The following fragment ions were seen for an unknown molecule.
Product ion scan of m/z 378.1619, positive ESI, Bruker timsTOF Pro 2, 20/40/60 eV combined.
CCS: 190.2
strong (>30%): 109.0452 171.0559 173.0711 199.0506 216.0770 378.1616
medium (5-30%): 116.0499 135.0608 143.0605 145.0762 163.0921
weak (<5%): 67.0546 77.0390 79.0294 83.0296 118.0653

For [M+H]+ the neutral molecule weighs 378.1619 - 1.0073 = 377.1546.
Elemental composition C22H20FN3O2 (+1.8 ppm, RDBE 14), picked from 96 formulas within 10 ppm.
Interpreting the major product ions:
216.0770 C11H10N3O2+, loss of C11H11F
199.0506 C11H7N2O2+, loss of C11H14FN
173.0711 C10H9N2O+, loss of C12H12FNO
163.0921 C11H12F+, loss of C11H9N3O2
145.0762 C9H9N2+, loss of C13H12FNO2
116.0499 C8H6N+, loss of C14H15FN2O2
109.0452 C7H6F+, loss of C15H15N3O2; fluorobenzyl
Our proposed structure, O=C(NC1(Cc2cccc(F)c2)CCC1)c1cccc(Oc2cnccn2)c1, matches the formula C22H20FN3O2.
